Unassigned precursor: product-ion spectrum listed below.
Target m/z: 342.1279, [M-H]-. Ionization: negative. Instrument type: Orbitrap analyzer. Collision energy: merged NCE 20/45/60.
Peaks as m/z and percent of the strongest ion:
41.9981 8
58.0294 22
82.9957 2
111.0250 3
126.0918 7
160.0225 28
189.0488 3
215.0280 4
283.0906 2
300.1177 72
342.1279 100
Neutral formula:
C18H21N3O2S
Proposed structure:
CC(=O)N1CCC(C(=O)NCc2ccnc(-c3cccs3)c2)CC1
